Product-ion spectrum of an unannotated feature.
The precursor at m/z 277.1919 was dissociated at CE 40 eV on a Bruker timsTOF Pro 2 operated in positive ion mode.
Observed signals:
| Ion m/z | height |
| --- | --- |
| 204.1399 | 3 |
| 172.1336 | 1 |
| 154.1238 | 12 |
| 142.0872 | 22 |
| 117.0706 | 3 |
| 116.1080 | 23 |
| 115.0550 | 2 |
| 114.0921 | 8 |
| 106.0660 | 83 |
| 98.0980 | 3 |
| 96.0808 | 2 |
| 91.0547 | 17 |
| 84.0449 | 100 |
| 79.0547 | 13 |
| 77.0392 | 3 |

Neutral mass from [M+H]+: 277.1919 - 1.0073 = 276.1846 Da.
Note: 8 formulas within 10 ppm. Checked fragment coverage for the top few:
C13H25FN2O3 -1.1 ppm, 56%
C16H24N2O2 +3.1 ppm, 98%
C9H21FN8O +8.6 ppm, 54%
C13H28N2O2S -9.1 ppm, 56%
Fragment-based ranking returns C16H24N2O2; error = +3.1 ppm, RDBE = 6.
Going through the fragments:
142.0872 C7H12NO2+, loss of C9H13N
116.1080 C6H14NO+, loss of C10H11NO
106.0660 C7H8N+, loss of C9H17NO2
91.0547 C7H7+, loss of C9H18N2O2; benzyl/tropylium
84.0449 C4H6NO+, loss of C12H19NO
Parts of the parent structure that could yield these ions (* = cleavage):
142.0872 *C(=O)N1CC(C)OCC1C
116.1080 *N1CC(C)OCC1C
106.0660 *C(N)c1ccccc1
91.0547 *C(*)c1ccccc1
Here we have 3-amino-1-(2,5-dimethylmorpholin-4-yl)-2-methyl-3-phenylpropan-1-one, C16H24N2O2, whose SMILES is CC1CN(C(=O)C(C)C(N)c2ccccc2)C(C)CO1.
Record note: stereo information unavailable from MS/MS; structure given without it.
